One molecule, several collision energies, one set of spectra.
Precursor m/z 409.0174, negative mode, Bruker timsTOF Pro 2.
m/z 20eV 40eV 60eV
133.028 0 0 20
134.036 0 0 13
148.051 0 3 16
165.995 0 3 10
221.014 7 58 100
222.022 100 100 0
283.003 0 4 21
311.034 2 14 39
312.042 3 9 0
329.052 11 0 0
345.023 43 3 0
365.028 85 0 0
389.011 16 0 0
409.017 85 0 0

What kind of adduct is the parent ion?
[M-H]-
Determine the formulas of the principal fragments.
389.011 C16H10ClN4O4S-; 365.028 C15H11ClFN4O2S-; 329.052 C15H10FN4O2S-; 221.014 C8H5N4O2S-
Suggest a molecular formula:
C16H12ClFN4O4S
Name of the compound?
3-(2-{[(2-chloro-6-fluorophenyl)methyl]sulfanyl}-7-hydroxy-4-oxo-3,4-dihydropteridin-6-yl)propanoic acid
Please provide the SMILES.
O=C(O)CCc1nc2c(=O)[nH]c(SCc3c(F)cccc3Cl)nc2nc1O
